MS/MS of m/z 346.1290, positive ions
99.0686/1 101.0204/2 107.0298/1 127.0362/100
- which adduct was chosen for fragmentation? [M+H]+
- Give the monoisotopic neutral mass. 345.1210
- Deduce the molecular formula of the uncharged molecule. C16H21F2NO3S
- Major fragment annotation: 127.0362 C7H5F2+
- Notes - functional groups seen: sulfone, tertiary amine, benzene ring, aryl fluoride
- Structure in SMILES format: O=S1(=O)CCC(N(Cc2cccc(F)c2F)CC2CCCO2)C1
- Instrument: Bruker timsTOF Pro 2
- CE: 40 eV
- Collision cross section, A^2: 172.9
